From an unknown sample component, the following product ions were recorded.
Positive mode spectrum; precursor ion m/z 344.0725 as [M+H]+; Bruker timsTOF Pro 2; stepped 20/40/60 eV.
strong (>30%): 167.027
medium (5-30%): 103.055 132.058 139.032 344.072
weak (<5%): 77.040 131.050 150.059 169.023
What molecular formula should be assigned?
C15H18ClNO4S
Q: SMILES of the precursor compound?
C(=O)(NC1CCS(=O)(=O)CC1)C1CCOc2ccc(Cl)cc21
